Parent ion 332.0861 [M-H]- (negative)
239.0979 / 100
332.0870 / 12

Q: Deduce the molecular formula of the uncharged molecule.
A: C11H19N5O3S2
Q: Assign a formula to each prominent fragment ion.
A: 239.0979 C10H15N4OS-
Q: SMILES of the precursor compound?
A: CNc1snc(C)c1C(=O)N1CCN(S(=O)(=O)NC)CC1
Q: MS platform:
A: Bruker timsTOF Pro 2
Q: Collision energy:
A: 20 eV
Q: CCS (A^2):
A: 168.2
